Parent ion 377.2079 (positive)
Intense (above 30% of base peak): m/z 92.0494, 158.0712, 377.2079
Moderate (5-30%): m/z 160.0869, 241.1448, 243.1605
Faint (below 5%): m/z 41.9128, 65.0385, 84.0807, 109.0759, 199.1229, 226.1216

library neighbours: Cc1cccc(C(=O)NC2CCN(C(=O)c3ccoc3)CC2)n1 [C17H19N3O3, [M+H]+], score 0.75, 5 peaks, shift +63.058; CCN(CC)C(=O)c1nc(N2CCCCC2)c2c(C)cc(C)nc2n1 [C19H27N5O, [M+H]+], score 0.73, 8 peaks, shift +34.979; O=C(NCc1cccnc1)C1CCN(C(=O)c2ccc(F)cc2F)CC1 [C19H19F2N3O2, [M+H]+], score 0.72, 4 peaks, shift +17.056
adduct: [M+H]+
candidate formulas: C21H32N2S2 (-0.2 ppm), C21H24N6O (-1.4 ppm), C10H26F2N8O5 (+3.2 ppm), C18H25FN6O2 (-4.5 ppm); 31 CHNOPSFCl formulas within 5 ppm
formula: C21H24N6O
rdbe: 13
smiles: Cc1cc(C)c2c(N3CCCCC3)nc(C(=O)NCc3cccnc3)nc2n1
name: 5,7-DIMETHYL-4-(PIPERIDIN-1-YL)-N-[(PYRIDIN-3-YL)METHYL]PYRIDO[2,3-D]PYRIMIDINE-2-CARBOXAMIDE
instrument: Orbitrap ID-X
collision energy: merged NCE 20/60
